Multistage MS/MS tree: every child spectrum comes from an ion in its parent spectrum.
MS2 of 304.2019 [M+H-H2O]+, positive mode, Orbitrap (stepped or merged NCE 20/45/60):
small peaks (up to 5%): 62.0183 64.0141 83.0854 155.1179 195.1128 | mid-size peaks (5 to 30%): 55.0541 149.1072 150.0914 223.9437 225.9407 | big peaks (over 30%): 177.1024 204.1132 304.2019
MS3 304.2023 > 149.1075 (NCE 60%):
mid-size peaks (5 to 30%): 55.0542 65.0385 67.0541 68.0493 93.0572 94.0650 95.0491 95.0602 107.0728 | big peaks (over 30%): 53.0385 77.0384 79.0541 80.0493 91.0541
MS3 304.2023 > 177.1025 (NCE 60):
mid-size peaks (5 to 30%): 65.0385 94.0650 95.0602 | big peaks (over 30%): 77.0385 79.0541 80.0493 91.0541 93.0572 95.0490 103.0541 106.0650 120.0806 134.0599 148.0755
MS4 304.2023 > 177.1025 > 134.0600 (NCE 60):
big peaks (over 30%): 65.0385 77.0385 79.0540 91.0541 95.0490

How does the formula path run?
C17H26N3O2+ -(C8H13NO2)-> C9H13N2+
C17H26N3O2+ -(C7H13NO)-> C10H13N2O+ -(C2H5N)-> C8H8NO+
FORMULA	C17H27N3O3
SMILES	CCC(C)C(CO)NC(=O)Cn1nc2c(cc1=O)CCCCC2
